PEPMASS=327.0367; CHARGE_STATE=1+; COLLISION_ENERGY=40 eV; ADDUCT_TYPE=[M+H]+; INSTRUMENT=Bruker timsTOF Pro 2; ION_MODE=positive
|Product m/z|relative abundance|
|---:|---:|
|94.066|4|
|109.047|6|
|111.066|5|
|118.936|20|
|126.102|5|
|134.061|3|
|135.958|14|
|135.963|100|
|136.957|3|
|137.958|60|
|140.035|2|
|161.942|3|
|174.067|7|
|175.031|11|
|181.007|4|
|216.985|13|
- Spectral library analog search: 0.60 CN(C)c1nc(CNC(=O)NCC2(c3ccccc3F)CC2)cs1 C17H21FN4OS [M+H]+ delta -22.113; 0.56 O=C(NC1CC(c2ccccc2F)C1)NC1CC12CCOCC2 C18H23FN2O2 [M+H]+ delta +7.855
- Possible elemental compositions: C11H13ClF2N2O3S (-2.8 ppm), C9H18ClF2O4PS (-7.9 ppm), C10H8ClFN8S (+8.9 ppm), C9H4F2N8O4 (-9.0 ppm), C11H13Cl2F5O (+9.4 ppm); 111 CHNOPSFCl formulas within 10 ppm
- Molecular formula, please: C11H13ClF2N2O3S
- What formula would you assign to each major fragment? 181.007 C7H5N2O2S+, 109.047 C4H7F2O+
- SMILES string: FC1(F)CCC(O)(CNC(=O)c2snc(O)c2Cl)CC1
